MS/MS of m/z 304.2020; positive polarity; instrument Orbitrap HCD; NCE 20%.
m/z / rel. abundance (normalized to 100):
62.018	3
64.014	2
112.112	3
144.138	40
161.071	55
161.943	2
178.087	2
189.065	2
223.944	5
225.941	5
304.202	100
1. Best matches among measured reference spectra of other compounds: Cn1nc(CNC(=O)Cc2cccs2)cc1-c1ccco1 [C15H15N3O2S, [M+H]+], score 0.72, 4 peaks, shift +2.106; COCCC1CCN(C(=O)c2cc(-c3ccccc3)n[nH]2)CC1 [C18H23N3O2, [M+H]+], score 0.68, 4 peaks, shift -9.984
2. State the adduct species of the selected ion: [M+H]+
3. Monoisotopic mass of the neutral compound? 303.1947
4. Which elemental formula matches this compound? C17H25N3O2
5. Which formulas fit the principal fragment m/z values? 161.071 C9H9N2O+, 144.138 C8H18NO+, 112.112 C7H14N+
6. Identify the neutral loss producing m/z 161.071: C8H17NO
7. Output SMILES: COC1CCN(C(=O)Nc2cccc(C3CC3)n2)CC1(C)C
